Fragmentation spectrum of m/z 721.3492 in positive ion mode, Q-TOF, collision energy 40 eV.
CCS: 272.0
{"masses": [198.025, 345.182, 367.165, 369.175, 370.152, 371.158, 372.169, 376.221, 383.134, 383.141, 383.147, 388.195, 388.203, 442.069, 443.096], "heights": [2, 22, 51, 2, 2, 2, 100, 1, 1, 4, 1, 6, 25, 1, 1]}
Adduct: [2M+Na]+
Formula: C21H23N3O2
Fragments: 372.169 C21H23N3NaO2+
